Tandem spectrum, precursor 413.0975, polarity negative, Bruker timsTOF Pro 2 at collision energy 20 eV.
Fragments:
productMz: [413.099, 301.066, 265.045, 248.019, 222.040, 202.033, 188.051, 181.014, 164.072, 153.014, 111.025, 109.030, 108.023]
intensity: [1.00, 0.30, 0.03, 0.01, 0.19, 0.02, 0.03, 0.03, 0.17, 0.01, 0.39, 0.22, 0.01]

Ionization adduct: [M-H]-. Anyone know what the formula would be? C21H19FN2O4S. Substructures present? amide; benzene ring; thiazole; aryl fluoride. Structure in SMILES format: O=C(Cc1csc(COc2ccc(F)cc2)n1)NCC1COc2ccccc2O1.
